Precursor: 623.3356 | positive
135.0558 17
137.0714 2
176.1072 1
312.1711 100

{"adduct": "[2M+H]+", "formula": "C18H21N3O2", "fragments": "312.1711 C18H22N3O2+, 135.0558 C7H7N2O+", "smiles": "CNc1ccc(C(=O)N2CCc3cccc(OC)c3CC2)cn1", "instrument": "Bruker timsTOF Pro 2", "collision_energy": "20/40/60 eV combined", "ccs": "245.9"}
